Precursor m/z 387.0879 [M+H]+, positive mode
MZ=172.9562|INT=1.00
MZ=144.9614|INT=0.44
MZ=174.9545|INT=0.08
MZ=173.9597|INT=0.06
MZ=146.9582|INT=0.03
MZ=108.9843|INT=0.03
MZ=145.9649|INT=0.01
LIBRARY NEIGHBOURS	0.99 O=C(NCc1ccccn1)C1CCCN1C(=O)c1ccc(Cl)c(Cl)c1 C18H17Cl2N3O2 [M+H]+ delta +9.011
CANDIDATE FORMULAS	C17H20Cl2N2O4 (+1.6 ppm), C21H14ClF3N2 (+2.2 ppm), C8H15F5N6O4S (+2.7 ppm), C14H11FN10OS (-4.1 ppm), C13H15ClF4N4O3 (+9.7 ppm); 190 CHNOPSFCl formulas within 10 ppm
FORMULA	C17H20Cl2N2O4
PRECURSOR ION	C17H21Cl2N2O4+
GROUPS	carboxylic acid; amide; benzene ring; pyrrolidine; aryl chloride
SMILES	CC(CCC(=O)O)NC(=O)C1CCCN1C(=O)c1cc(Cl)cc(Cl)c1
INSTRUMENT	Bruker timsTOF Pro 2
COLLISION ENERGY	60 eV
CCS	192.6
